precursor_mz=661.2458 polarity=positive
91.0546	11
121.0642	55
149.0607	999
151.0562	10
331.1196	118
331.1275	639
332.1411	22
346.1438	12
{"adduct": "[2M+H]+", "neutral_mass": "330.1191", "formula": "C15H17F3N2O3", "precursor_ion": "C30H35F6N4O6+", "fragments": "121.0642 C8H9O+", "groups": "amide, methoxy, benzene ring, pyrrolidine, trifluoromethyl", "smiles": "COc1cc(C(=O)N2CC(C(N)=O)C(C(F)(F)F)C2)ccc1C", "instrument": "Bruker timsTOF Pro 2", "collision_energy": "20/40/60 eV combined", "ccs": "243.9"}
